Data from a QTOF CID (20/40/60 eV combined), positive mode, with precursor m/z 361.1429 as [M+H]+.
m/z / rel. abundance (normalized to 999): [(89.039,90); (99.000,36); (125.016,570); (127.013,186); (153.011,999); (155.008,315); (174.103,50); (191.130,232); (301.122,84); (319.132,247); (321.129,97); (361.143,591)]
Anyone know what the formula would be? C18H21ClN4O2. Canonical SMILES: CC(=O)Nc1c[nH]nc1C1CCCN(C(=O)c2ccc(C)c(Cl)c2)C1.
